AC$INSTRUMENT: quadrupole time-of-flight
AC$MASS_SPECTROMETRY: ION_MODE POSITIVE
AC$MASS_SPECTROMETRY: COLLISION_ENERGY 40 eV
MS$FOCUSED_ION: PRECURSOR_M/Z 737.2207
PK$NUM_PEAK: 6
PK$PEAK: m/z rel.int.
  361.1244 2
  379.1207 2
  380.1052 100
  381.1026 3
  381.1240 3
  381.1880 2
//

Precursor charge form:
[2M+Na]+
Molecule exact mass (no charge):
357.1147
State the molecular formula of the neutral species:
C18H19N3O3S
Number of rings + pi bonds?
11
